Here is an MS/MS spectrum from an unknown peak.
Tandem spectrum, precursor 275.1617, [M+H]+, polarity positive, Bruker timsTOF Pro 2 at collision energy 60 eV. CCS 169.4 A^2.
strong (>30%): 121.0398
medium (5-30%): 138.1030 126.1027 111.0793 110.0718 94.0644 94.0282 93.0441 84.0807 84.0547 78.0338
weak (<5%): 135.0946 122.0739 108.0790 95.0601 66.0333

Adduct [M+H]+ -> M = 275.1617 - 1.0073 = 274.1544 Da
My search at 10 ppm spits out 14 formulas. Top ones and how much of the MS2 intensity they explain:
C13H18N6O +0.8 ppm, 99%
C10H19FN6O2 -3.4 ppm, 61%
C11H23N4O2P -5.2 ppm, 61%
C12H22N2O5 +5.7 ppm, 44%
C12H23ClN4O -5.9 ppm, 46%
Final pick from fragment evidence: C13H18N6O, at +0.8 ppm, RDBE 8.
Top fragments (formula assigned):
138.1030 C7H12N3+, loss of C6H7N3O
126.1027 C6H12N3+, loss of C7H7N3O
121.0398 C6H5N2O+, loss of C7H14N4
110.0718 C5H8N3+, loss of C8H11N3O
78.0338 C5H4N+, loss of C8H15N5O
Suggested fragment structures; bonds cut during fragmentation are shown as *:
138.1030 *Cc1nnc(C(C)C)n1C
126.1027 *c1nnc(C(C)C)n1C
121.0398 *C(=O)Nc1cccnc1
78.0338 *c1cccnc1
Structure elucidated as N(C(=O)NCc1nnc(C(C)C)n1C)c1cccnc1; its formula is C13H18N6O.
